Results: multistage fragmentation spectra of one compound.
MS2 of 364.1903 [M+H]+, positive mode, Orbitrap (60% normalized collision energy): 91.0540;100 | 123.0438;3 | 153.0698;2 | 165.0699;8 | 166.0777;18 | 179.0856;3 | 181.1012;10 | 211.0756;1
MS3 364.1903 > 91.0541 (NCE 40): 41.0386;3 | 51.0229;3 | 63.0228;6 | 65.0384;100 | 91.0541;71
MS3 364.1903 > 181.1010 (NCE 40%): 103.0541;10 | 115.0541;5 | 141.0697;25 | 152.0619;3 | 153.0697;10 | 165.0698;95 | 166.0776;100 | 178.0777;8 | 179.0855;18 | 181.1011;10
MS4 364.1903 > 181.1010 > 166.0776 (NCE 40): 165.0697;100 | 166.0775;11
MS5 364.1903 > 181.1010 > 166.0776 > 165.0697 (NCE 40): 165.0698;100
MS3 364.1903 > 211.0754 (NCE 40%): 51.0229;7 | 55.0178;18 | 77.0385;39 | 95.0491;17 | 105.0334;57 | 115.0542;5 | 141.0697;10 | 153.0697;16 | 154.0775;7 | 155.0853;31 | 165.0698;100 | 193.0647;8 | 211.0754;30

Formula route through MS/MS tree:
C23H26NO3+ -(C16H19NO3)-> C7H7+
C23H26NO3+ -(C9H13NO3)-> C14H13+ -(CH3)-> C13H10+ -(H)-> C13H9+
C23H26NO3+ -(C9H15NO)-> C14H11O2+
- What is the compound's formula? C23H25NO3
- Structural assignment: OCCNCc1ccc(OCc2ccccc2)c(OCc2ccccc2)c1
- What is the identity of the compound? 2-((3,4-Bis(benzyloxy)benzyl)amino)ethan-1-ol
